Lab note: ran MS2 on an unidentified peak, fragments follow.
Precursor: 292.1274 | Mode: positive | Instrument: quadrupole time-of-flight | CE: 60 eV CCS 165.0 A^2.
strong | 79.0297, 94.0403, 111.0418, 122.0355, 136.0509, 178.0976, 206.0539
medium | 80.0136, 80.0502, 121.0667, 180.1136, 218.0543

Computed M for [M+H]+: 292.1274 - 1.0073 = 291.1201
Considering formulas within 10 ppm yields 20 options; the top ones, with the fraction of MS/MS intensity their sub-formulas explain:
C12H16F3N3O2 +2.3 ppm, 100%
C8H18N7O3P -2.6 ppm, 96%
C10H13N9O2 +3.1 ppm, 96%
C14H17N3O4 -6.1 ppm, 96%
C15H15F2N3O +6.2 ppm, 96%
Top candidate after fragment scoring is C12H16F3N3O2 at +2.3 ppm with RDBE 5.
The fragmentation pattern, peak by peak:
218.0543 C8H7F3N3O+, loss of C4H10O
206.0539 C7H7F3N3O+, loss of C5H10O
180.1136 C9H14N3O+, loss of C3H3F3O
178.0976 C9H12N3O+, loss of C3H5F3O
136.0509 C6H6N3O+, loss of C6H11F3O
94.0403 C4H4N3+, loss of C8H13F3O2
80.0136 C4H2NO+, loss of C8H15F3N2O
Solution: [(3S,4S)-4-methyl-1-[6-(2,2,2-trifluoroethoxy)pyridazin-3-yl]pyrrolidin-3-yl]methanol (C12H16F3N3O2), SMILES CC1CN(c2ccc(OCC(F)(F)F)nn2)CC1CO.
